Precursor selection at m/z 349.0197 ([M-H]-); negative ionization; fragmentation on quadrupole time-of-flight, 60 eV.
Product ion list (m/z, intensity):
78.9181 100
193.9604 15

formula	C15H15BrN2O3
fragments	193.9604 C8H5BrN-; 78.9181 Br-
smiles	CC1(C(=O)O)CCN(C(=O)c2cc3cc(Br)ccc3[nH]2)C1
